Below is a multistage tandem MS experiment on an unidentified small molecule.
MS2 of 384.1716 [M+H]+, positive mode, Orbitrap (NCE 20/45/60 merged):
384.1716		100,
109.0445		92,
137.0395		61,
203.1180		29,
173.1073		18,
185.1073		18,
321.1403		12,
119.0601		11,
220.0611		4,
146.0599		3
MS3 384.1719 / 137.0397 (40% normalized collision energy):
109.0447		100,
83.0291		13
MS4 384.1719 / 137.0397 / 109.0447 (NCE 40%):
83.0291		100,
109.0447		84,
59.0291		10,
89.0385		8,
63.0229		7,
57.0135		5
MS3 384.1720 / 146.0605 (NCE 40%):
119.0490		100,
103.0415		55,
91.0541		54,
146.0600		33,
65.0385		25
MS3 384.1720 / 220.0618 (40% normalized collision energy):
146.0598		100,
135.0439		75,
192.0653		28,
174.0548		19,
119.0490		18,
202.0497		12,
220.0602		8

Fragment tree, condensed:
C21H23FN3O3+, minus C13H17N3O2 gives C8H6FO+, minus CO gives C7H6F+
C21H23FN3O3+, minus C12H15FN2O2 gives C9H8NO+
C21H23FN3O3+, minus C7H15FNO2 gives C14H8N2O+
Formula: C21H22FN3O3
Smiles: NC(=O)C1CCN(c2ccccc2NC(=O)C2Cc3cc(F)ccc3O2)CC1
